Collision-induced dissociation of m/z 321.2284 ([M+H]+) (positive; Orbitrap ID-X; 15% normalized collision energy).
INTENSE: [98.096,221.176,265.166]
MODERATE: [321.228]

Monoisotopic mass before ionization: 320.2212
Which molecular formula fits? C17H28N4O2
Peak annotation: 265.166 C13H21N4O2+; 221.176 C12H21N4+; 98.096 C6H12N+
Can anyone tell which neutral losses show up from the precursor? C4H8 (butene) to 265.166, C5H8O2 (a Boc group, as isobutene + CO2) to 221.176
Structure, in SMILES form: Cc1cnc(N(C)CC2CCN(C(=O)OC(C)(C)C)CC2)nc1
